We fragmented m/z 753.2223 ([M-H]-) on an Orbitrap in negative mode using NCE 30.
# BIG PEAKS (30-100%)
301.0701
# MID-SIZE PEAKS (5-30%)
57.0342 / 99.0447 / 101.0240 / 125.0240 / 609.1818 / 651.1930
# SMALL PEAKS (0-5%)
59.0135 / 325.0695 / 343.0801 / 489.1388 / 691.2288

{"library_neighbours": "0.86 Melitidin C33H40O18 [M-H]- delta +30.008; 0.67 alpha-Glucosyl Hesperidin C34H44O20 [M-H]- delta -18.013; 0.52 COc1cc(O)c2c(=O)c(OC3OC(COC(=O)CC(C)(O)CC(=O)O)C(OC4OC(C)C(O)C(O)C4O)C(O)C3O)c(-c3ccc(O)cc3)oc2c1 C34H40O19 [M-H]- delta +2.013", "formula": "C34H42O19", "precursor_ion": "C34H41O19-", "fragments": "651.1930 C30H35O16-; 609.1818 C28H33O15-; 343.0801 C18H15O7-; 301.0701 C16H13O6-; 125.0240 C6H5O3-; 101.0240 C4H5O3-; 99.0447 C5H7O2-; 57.0342 C3H5O-", "groups": "carboxylic acid; ester; ketone; phenol; alcohol; methoxy; glycoside", "smiles": "COc1cc(C2CC(=O)c3c(O)cc(OC4OC(COC(=O)CC(C)(O)CC(=O)O)C(O)C(O)C4OC4OC(C)C(O)C(O)C4O)cc3O2)ccc1O"}
